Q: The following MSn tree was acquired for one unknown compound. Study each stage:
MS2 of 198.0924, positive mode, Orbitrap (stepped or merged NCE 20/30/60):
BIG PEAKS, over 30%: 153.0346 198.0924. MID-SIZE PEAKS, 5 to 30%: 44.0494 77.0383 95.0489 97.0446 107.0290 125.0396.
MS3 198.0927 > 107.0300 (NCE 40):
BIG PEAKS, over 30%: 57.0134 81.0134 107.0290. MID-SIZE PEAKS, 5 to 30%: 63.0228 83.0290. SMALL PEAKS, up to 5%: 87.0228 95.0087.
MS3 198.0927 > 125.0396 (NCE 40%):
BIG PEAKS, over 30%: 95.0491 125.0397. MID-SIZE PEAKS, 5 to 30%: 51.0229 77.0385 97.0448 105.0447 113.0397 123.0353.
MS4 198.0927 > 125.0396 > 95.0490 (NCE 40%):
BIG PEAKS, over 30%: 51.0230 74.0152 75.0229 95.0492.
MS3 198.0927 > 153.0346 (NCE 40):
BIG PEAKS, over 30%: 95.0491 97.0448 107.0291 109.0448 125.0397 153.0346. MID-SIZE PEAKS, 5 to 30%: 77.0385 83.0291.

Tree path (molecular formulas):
C10H13FNO2+ -(C3H9NO2)-> C7H4F+
C10H13FNO2+ -(C3H7NO)-> C7H6FO+
C10H13FNO2+ -(C2H7N)-> C8H6FO2+
adduct	[M+H]+
formula	C10H12FNO2
smiles	CN(C)Cc1cc(C(=O)O)ccc1F
